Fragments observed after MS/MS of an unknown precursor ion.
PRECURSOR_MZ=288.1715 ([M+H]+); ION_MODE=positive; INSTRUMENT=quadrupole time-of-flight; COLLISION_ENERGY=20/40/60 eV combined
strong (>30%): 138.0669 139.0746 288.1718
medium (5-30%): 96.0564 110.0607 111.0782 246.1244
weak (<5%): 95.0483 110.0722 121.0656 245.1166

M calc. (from [M+H]+): 288.1715 - 1.0073 = 287.1642 Da
Q: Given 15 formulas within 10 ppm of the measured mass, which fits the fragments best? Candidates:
C13H22FN3O3 -1.0 ppm, 88%
C16H21N3O2 +2.9 ppm, 96%
C11H22ClN7 +5.9 ppm, 89%
C16H21N3O2 is favoured by the fragmentation data (+2.9 ppm; RDBE 8).
Main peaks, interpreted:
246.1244 C13H16N3O2+, loss of propene (C3H6)
138.0669 C6H8N3O+, loss of C10H14O
110.0722 C5H8N3+, loss of C11H14O2
96.0564 C4H6N3+, loss of C12H16O2
Possible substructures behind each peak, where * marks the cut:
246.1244 *c1ccc(C)cc1OCc1nnc2n1CCOC2
138.0669 *Cc1nnc2n1CCOC2
Everything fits Cc1ccc(C(C)C)c(OCc2nnc3n2CCOC3)c1, a C16H21N3O2 molecule.
